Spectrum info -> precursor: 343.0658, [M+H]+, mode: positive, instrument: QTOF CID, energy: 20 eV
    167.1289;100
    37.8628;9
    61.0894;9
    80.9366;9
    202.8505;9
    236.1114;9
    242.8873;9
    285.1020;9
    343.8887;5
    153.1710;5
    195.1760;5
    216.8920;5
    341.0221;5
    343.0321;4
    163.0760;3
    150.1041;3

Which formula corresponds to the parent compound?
C14H19BrN2O3
Deduce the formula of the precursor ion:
C14H20BrN2O3+
Structural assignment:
C=C(C)CNC(=O)NCc1cc(Br)c(OC)c(OC)c1
